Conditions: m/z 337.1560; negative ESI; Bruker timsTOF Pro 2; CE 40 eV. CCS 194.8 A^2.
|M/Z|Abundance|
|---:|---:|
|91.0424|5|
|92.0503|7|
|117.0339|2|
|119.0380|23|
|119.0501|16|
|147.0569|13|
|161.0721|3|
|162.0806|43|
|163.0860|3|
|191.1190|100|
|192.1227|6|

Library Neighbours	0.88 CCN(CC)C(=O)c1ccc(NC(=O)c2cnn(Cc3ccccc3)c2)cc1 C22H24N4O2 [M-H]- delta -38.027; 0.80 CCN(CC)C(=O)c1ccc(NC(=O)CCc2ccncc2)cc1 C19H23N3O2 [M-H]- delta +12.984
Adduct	[M-H]-
Formula	C20H22N2O3
Smiles	CCN(CC)C(=O)c1ccc(NC(=O)C2Cc3ccccc3O2)cc1
